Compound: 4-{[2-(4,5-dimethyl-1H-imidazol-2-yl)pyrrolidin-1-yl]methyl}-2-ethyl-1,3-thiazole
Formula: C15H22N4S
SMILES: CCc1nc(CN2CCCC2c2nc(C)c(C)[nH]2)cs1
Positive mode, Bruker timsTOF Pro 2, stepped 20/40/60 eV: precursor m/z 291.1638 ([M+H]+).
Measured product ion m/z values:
(70.9953 214) (97.0764 169)[C5H9N2+] (126.0377 891)[C6H8NS+] (137.1080 75)[C8H13N2+]
(149.1078 86)[C9H13N2+] (195.0959 999)[C10H15N2S+] (197.0925 58) (291.1645 214)[C15H23N4S+]
Collision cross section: 167.3
